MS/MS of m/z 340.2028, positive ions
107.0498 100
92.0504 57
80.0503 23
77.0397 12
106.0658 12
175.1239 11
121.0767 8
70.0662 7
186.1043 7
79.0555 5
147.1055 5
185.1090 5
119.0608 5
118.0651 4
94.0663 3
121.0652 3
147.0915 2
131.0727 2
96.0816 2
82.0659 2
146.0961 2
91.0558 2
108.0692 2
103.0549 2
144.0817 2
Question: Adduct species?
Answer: [M+H]+
Question: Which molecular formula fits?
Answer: C20H25N3O2
Question: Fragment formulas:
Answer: 107.0498 C7H7O+, 106.0658 C7H8N+, 92.0504 C6H6N+, 80.0503 C5H6N+, 77.0397 C6H5+
Question: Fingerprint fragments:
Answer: 107.0498 = hydroxybenzyl; 77.0397 = phenyl
Question: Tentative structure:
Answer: O=C(CCc1ccc(O)cc1)NC1CCN(Cc2ccncc2)CC1
Question: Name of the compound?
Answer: 3-(4-hydroxyphenyl)-N-{1-[(pyridin-4-yl)methyl]piperidin-4-yl}propanamide
Question: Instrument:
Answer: Bruker timsTOF Pro 2
Question: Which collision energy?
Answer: 60 eV
Question: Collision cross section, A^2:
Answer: 179.8
